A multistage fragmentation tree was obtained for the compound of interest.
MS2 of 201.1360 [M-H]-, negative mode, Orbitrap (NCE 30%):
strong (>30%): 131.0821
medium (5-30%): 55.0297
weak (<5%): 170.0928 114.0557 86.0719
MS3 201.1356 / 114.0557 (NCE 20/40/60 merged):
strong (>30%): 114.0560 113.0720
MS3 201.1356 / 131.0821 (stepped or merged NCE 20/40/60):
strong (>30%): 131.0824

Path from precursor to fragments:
C8H17N4O2-, minus C3H9N3 gives C5H8NO2-
C8H17N4O2-, minus C3H6N2 gives C5H11N2O2-
Molecular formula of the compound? C8H18N4O2
Q: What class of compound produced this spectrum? Organic acids and derivatives > Carboxylic acids and derivatives > Amino acids, peptides, and analogues
Best-matching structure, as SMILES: CN=C(NC)NCCCC(N)C(=O)O
Assigned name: Symmetric dimethylarginine
